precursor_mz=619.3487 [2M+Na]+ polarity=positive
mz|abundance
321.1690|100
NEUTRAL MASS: 298.1794
FORMULA: C17H22N4O
INSTRUMENT: Bruker timsTOF Pro 2
COLLISION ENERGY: 40 eV
CCS: 257.9
